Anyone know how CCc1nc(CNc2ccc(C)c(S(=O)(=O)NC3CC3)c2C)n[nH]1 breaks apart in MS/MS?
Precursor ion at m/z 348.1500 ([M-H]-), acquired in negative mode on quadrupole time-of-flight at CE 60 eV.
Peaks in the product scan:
ABUNDANT [over 30%]: [63.9636 [O2S-] 109.0653]
LESS ABUNDANT [5 to 30%]: [64.9712 [HO2S-] 78.9752 [HNO2S-] 79.9817 [H2NO2S-] 106.0690 119.0735 [C8H9N-] 120.0137 [C3H6NO2S-] 120.0821 [C8H10N-] 184.0427 [C8H10NO2S-]]
LOW ABUNDANCE [up to 5%]: [106.0644 120.0106 131.0639 145.0765 209.0392 [C9H9N2O2S-] 227.1308 [C13H15N4-]]
